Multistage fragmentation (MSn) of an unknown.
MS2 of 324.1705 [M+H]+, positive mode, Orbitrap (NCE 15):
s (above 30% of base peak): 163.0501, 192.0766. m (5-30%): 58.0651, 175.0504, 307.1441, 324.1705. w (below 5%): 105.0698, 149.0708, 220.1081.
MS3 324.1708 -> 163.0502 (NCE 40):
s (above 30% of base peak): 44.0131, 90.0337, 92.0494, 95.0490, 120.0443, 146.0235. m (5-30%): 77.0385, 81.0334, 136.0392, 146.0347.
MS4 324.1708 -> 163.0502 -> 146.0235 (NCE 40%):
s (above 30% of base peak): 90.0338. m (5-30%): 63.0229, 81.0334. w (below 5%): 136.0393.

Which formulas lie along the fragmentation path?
C19H22N3O2+ -(C11H15N)-> C8H7N2O2+ -(H3N)-> C8H4NO2+
{"formula": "C19H21N3O2", "smiles": "CC1(C)CN(C(=O)Nc2cccc(C(N)=O)c2)C1c1ccccc1"}
